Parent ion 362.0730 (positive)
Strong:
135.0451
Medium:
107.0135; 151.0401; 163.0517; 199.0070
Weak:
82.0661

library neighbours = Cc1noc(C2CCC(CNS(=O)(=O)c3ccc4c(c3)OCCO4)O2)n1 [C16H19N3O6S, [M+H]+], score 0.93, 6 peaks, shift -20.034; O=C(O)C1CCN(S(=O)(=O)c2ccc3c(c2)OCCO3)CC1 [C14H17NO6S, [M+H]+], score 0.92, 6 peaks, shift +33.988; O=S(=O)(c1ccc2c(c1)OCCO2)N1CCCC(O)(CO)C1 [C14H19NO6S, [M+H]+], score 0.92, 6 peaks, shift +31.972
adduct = [M+H]+
neutral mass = 361.0654
candidate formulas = C14H19NO6S2 (+1.0 ppm), C13H14F6NO2P (-2.5 ppm), C14H20ClN3O2S2 (-7.8 ppm); 121 CHNOPSFCl formulas within 10 ppm
formula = C14H19NO6S2
rdbe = 6
smiles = C1COc2ccc(S(=O)(=O)N3CCC(S(C)(=O)=O)CC3)cc2O1
instrument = Bruker timsTOF Pro 2
collision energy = 40 eV
ccs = 174.5
